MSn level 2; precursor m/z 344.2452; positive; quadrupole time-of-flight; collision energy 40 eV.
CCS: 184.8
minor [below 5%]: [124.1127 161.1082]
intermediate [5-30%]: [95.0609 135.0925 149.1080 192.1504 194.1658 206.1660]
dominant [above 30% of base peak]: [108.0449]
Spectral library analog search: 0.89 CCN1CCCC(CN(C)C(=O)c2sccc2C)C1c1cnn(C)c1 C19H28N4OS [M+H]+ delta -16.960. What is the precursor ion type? [M+H]+. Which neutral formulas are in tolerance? C19H29N5O (+2.1 ppm), C18H33NO5 (+6.0 ppm), C19H34FNOS (+9.9 ppm); 11 CHNOPSFCl formulas within 10 ppm. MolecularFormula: C19H29N5O. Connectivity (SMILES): CCN1CCCC(CN(C)C(=O)c2cc[nH]c2C)C1c1cnn(C)c1.
